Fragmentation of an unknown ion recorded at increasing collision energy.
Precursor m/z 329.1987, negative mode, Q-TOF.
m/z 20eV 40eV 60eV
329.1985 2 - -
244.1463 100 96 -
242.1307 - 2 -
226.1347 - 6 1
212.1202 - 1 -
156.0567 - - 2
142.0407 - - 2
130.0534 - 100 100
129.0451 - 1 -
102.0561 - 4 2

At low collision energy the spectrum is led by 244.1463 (C14H18N3O-); at high energy, 130.0534 (C8H6N2-) takes over.
{"adduct": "[M-H]-", "formula": "C18H26N4O2", "smiles": "CCCNC(=O)OCC1CCCCN1Cc1ccc2cn[nH]c2c1"}
